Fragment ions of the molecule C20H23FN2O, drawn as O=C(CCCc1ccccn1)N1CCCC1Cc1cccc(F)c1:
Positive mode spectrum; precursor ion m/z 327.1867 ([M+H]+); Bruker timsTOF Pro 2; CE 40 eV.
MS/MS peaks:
92.050, 4.3 | 120.081, 100.0 | 148.076, 65.4 | 180.119, 5.3
Collision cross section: 170.2
